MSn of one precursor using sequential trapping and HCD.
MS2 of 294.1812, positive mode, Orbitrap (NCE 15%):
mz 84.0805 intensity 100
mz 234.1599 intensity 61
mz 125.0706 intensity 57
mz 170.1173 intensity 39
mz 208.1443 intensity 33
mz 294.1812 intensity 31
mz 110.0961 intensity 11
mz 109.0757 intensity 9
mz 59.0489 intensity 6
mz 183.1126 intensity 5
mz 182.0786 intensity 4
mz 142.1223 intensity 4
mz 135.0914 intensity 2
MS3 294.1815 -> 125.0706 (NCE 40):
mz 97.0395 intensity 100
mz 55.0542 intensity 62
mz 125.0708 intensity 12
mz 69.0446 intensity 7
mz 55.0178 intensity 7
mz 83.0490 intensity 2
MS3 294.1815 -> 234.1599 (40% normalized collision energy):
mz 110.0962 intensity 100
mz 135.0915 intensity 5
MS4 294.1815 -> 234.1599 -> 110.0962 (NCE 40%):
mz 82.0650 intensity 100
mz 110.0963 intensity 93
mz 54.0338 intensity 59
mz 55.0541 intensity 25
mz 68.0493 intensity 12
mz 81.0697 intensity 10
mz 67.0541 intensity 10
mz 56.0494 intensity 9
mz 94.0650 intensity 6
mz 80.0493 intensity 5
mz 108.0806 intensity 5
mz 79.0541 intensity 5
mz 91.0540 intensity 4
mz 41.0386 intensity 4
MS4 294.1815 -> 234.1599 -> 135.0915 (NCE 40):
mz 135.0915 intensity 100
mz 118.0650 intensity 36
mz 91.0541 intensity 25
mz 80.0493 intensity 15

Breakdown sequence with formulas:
C15H24N3O3+ -(C9H15NO2)-> C6H9N2O+
C15H24N3O3+ -(C2H4O2)-> C13H20N3O+ -(C6H8N2O)-> C7H12N+
C15H24N3O3+ -(C2H4O2)-> C13H20N3O+ -(C5H9NO)-> C8H11N2+
PRECURSOR_TYPE: [M+H]+. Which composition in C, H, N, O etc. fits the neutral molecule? C15H23N3O3. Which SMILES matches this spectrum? COC(C)C(=O)N1CCCCC1c1nnc(C2CCC2)o1.
